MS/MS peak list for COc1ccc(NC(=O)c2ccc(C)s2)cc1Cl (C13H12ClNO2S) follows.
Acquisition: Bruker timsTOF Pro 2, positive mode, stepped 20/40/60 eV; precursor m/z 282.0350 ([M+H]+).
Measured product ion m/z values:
low abundance [below 5%] at m/z 156.0215 [C7H7ClNO+] 122.0605 [C7H8NO+].
less abundant [5-30%] at m/z 282.0359 [C13H13ClNO2S+] 97.0111 [C5H5S+] 99.0268 [C5H7S+].
abundant [above 30% of base peak] at m/z 125.0061 [C6H5OS+].
